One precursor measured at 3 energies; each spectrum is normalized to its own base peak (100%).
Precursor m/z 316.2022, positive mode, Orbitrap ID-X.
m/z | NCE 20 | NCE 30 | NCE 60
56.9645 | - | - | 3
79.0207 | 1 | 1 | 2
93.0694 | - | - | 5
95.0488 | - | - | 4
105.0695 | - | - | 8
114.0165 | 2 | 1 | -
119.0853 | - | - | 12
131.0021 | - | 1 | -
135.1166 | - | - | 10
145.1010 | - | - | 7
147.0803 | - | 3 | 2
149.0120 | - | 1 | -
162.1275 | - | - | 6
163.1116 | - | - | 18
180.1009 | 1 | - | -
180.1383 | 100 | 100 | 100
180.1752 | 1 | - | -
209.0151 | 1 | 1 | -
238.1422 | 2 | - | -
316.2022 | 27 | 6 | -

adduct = [M+H]+
fragments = 180.1383 C11H18NO+, 163.1116 C11H15O+, 119.0853 C9H11+
formula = C18H25N3O2
smiles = C(N)(C(=O)N1C(C#N)CC2CC21)C12CC3CC(CC(O)(C3)C1)C2
name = Saxagliptin
